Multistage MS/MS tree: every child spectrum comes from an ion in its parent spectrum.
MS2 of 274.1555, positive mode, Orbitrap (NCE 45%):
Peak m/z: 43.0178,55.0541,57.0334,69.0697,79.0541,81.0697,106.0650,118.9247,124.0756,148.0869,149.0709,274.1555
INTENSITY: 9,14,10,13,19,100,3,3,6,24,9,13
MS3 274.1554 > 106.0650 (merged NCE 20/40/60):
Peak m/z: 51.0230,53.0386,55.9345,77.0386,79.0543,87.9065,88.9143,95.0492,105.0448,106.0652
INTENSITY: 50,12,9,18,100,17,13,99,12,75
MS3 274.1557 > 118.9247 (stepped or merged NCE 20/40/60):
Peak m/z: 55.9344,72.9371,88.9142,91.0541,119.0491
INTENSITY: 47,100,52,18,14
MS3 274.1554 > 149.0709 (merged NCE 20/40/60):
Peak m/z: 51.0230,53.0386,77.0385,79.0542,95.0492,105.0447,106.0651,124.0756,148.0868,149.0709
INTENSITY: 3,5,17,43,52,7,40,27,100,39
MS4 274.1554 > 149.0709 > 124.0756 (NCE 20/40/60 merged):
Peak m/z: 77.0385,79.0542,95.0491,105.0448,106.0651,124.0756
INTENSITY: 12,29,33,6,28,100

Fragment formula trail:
C15H20N3O2+ -(C8H12N2O2)-> C7H8N+
C15H20N3O2+ -(C7H11NO)-> C8H9N2O+
Q: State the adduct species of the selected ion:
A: [M+H]+
Q: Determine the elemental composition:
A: C15H19N3O2
Q: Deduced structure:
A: Cc1cc(C)nc(-c2noc(C3CCCOCC3)n2)c1
